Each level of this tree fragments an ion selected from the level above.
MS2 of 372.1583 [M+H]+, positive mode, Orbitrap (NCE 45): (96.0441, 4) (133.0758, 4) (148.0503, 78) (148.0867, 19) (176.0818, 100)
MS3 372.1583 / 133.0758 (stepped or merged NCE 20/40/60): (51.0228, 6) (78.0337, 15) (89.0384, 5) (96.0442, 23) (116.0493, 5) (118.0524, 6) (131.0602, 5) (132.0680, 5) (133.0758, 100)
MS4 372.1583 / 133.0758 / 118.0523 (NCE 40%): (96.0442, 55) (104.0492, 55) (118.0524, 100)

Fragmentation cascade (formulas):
C19H23ClN5O+, minus C11H14ClN3O gives C8H9N2+, minus CH3 gives C7H6N2+
{"formula": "C19H22ClN5O", "smiles": "O=c1n(CCCN2CCN(c3cccc(Cl)c3)CC2)nc2ccccn12", "name": "trazodone"}
